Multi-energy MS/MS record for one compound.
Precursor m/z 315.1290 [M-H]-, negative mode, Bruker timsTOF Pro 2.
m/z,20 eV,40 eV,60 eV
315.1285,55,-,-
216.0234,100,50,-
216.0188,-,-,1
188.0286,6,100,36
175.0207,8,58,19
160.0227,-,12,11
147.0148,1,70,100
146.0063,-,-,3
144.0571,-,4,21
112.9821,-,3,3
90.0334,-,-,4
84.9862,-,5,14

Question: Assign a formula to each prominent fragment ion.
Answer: 216.0234 C10H6N3OS-; 188.0286 C9H6N3S-; 144.0571 C8H6N3-; 84.9862 C2HN2S-
Question: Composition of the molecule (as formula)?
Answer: C16H20N4OS
Question: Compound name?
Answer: 1-(3-methylpiperidin-1-yl)-2-[(5-phenyl-4H-1,2,4-triazol-3-yl)sulfanyl]ethan-1-one
Question: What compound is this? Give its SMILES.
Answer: c1ccc(-c2nnc(SCC(=O)N3CCCC(C)C3)[nH]2)cc1
